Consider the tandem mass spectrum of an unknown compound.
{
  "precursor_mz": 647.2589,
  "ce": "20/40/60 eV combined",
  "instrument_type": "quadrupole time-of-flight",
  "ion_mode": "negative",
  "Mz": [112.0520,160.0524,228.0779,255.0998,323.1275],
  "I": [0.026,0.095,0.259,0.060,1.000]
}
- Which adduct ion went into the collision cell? [2M-H]-
- Formula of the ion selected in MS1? C32H31N12O4-
- The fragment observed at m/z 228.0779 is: C12H10N3O2-
- Elemental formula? C16H16N6O2
- Structural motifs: amide, benzene ring
- Structure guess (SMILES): Cc1nc(CNC(=O)c2cccc(-c3noc(C4CC4)n3)c2)n[nH]1
